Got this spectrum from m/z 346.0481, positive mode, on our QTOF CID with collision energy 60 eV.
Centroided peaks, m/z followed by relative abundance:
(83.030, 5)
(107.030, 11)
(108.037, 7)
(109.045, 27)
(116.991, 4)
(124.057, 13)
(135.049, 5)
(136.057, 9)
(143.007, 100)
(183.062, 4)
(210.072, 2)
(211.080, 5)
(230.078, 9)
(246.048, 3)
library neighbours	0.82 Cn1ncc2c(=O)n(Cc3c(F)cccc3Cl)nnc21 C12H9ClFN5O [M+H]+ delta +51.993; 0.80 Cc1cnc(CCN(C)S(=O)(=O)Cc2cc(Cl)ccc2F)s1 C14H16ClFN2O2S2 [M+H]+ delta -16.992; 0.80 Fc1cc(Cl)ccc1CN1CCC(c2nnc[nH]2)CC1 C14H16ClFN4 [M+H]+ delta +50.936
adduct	[M+H]+
formula	C15H14ClF2NO2S
smiles	CS(=O)(=O)Cc1cc(F)ccc1NCc1cc(Cl)ccc1F
name	N-[(5-chloro-2-fluorophenyl)methyl]-4-fluoro-2-(methanesulfonylmethyl)aniline
